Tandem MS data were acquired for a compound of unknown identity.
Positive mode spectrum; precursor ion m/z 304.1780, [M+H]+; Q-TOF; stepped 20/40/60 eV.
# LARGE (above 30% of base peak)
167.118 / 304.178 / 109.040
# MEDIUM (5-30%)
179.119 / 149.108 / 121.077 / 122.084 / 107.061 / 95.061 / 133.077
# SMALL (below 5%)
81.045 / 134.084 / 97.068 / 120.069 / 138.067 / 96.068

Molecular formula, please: C15H21N5O2. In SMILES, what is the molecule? C1(c2nccn2C)OCCCC1CNC(=O)c1c[nH]c(C)n1.
